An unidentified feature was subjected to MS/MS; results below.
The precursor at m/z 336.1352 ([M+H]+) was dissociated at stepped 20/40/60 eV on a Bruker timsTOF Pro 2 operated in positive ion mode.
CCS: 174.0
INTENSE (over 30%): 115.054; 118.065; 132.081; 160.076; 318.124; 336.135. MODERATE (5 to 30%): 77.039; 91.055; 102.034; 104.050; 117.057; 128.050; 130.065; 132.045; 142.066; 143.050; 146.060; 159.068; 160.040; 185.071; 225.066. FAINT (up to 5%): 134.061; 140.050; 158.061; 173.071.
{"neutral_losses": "H2O (water) to 318.124", "formula": "C19H17N3O3", "groups": "amide, lactam, nitrile, benzene ring", "smiles": "N#Cc1ccccc1OCC(=O)NCC1CC(=O)Nc2ccccc21"}
